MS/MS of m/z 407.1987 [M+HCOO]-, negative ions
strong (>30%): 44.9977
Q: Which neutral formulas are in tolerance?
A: C20H27FN2O3 (-0.2 ppm), C10H25F3N8O3 (+0.9 ppm), C22H31ClO2 (-2.1 ppm), C17H28F2N2O4 (-3.4 ppm); 23 CHNOPSFCl formulas within 5 ppm
Q: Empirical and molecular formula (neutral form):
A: C20H27FN2O3
Q: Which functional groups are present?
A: amide; alcohol; benzene ring; piperazine; aryl fluoride
Q: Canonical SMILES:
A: CC(O)C(=O)N1CCN(C(=O)C2(c3ccc(F)cc3)CCCCC2)CC1
Q: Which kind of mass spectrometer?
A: Orbitrap ID-X
Q: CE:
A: 20% (normalized)
